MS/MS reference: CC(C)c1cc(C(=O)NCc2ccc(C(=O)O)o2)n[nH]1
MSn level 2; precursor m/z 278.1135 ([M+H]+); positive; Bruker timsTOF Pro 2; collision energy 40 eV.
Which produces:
{"peaks": [[79.018,34,"C5H3O+"],[97.029,35,"C5H5O2+"],[122.048,3,"C6H6N2O+"],[125.024,100,"C6H5O3+"],[137.072,57,"C7H9N2O+"]]}
CCS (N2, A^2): 163.5
